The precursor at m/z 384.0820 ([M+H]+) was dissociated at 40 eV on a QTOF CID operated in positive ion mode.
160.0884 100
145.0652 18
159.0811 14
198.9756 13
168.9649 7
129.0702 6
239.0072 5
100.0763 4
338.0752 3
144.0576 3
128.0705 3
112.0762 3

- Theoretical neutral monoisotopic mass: 383.0732
- Determine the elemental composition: C17H22BrNO4
- What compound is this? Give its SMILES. COc1ccc(Br)cc1C1CCCN1C(=O)CC(C)CC(=O)O
